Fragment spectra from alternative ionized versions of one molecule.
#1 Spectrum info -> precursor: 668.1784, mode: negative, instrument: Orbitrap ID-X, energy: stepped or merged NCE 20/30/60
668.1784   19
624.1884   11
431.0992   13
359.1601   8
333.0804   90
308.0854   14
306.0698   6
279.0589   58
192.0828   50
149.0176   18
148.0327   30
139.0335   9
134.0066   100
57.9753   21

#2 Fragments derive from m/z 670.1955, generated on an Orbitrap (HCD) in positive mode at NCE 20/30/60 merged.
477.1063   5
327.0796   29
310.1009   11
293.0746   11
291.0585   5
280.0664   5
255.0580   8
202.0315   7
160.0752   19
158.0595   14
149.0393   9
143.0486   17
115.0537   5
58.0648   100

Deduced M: 669.1857 from 668.1784 as [M-H]-; 669.1882 from 670.1955 as [M+H]+.
FORMULA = C35H32FN5O4S2
FRAGMENTS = from the [M+H]+ precursor, 327.0796 C17H15N2O3S+; 310.1009 C17H16N3OS+; 293.0746 C17H13N2OS+; 160.0752 C10H10NO+; 58.0648 C3H8N+
SMILES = CN(C)CC#Cc1ccc(OCCCc2sc(N3CCc4cccc(C(=O)Nc5nc6ccccc6s5)c4C3)nc2C(=O)O)c(F)c1
